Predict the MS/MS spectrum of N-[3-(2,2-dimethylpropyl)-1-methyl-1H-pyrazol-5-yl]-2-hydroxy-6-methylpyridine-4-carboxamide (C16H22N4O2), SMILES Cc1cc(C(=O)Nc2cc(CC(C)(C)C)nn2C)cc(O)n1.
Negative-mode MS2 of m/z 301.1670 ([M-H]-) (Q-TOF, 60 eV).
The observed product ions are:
#M/Z  height  Annotation
80.050  75  C5H6N-
107.037  44
108.044  100  C6H6NO-
135.033  12
135.044  16
161.036  9
161.040  5
162.036  8
162.042  26
166.137  7  C9H16N3-
201.067  11
244.099  10  C12H12N4O2-
